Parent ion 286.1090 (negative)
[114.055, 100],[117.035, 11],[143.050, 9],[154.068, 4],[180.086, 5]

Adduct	[M-H]-
Formula	C16H17NO4
Fragments	154.068 C11H8N-, 143.050 C10H7O-, 117.035 C8H5O-, 114.055 C5H8NO2-
Smiles	O=C(O)C1CCCN1C(=O)CCc1cc2ccccc2o1
Name	(2R)-1-[3-(1-benzofuran-2-yl)propanoyl]pyrrolidine-2-carboxylic acid
Instrument	Bruker timsTOF Pro 2
Collision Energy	60 eV
Ccs	172.8
